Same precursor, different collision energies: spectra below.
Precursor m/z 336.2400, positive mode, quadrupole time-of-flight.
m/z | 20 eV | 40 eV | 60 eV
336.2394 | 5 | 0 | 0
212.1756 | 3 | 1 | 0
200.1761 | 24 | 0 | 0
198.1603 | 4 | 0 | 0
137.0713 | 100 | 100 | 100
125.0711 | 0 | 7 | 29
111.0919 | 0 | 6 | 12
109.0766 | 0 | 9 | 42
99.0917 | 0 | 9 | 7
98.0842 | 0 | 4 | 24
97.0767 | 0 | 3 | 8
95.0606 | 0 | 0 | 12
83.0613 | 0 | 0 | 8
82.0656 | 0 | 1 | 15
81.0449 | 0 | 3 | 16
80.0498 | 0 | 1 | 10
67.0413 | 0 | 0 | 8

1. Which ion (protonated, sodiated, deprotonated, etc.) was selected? [M+H]+
2. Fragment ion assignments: 200.1761 C10H22N3O+, 137.0713 C7H9N2O+, 125.0711 C6H9N2O+, 111.0919 C6H11N2+, 109.0766 C6H9N2+, 98.0842 C5H10N2+, 95.0606 C5H7N2+, 82.0656 C5H8N+
3. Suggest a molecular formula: C17H29N5O2
4. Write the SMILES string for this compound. CCC(C)NC(=O)CN1CCN(Cc2cnc3n2CCOC3)CC1
